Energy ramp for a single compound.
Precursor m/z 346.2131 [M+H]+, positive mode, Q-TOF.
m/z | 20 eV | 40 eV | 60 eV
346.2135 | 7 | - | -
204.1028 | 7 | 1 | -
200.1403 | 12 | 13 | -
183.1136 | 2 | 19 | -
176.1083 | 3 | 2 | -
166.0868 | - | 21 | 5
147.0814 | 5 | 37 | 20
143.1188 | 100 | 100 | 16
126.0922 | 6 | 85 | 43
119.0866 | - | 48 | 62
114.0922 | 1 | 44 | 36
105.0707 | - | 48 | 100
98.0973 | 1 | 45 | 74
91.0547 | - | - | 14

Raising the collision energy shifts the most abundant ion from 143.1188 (C7H15N2O+) to 105.0707 (C8H9+).
Fragments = 200.1403 C9H18N3O2+; 183.1136 C9H15N2O2+; 166.0868 C9H12NO2+; 147.0814 C10H11O+; 143.1188 C7H15N2O+; 126.0922 C7H12NO+; 119.0866 C9H11+; 114.0922 C6H12NO+
Formula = C19H27N3O3
Smiles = Cc1ccc(CCC(=O)NCC(=O)N2CC(C(N)=O)CCC2C)cc1
